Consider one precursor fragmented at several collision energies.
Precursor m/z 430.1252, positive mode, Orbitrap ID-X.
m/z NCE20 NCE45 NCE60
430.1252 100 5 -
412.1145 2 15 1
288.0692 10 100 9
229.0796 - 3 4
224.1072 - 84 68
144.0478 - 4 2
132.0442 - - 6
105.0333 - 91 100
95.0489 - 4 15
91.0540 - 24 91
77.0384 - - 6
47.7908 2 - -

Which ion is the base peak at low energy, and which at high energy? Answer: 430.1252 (C21H24N3O3S2+) and 105.0333 (C7H5O+), respectively.
{"adduct": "[M+H]+", "fragments": "412.1145 C21H22N3O2S2+, 288.0692 C15H14NO3S+, 105.0333 C7H5O+, 91.0540 C7H7+", "formula": "C21H23N3O3S2", "smiles": "CC(C)c1csc(NC(=O)c2ccc(S(=O)(=O)N(C)Cc3ccccc3)cc2)n1"}
